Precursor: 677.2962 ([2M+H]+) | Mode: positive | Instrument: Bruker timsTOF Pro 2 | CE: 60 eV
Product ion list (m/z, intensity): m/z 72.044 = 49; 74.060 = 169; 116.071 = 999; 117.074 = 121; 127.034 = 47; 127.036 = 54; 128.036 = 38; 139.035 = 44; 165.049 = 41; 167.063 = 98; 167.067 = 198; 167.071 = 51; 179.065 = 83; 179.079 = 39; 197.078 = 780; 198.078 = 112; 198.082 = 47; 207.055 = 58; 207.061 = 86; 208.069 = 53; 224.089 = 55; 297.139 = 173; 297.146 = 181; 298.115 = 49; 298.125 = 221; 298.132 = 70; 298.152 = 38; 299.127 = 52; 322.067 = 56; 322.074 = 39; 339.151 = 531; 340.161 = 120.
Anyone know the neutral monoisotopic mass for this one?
338.1442
Suggest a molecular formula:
C17H20F2N2O3
Fragment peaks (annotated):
167.067 C10H9F2+, 74.060 C3H8NO+, 72.044 C3H6NO+
Rings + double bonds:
8
Molecular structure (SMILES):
CC(=O)N1CC(NC(=O)C2(c3ccc(F)cc3F)CCOCC2)C1
